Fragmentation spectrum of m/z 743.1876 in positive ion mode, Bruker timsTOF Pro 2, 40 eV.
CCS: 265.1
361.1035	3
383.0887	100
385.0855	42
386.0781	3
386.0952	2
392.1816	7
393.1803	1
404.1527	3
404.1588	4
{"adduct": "[2M+Na]+", "neutral_mass": "360.0989", "formula": "C17H17ClN4O3", "precursor_ion": "C34H34Cl2N8NaO6+"}
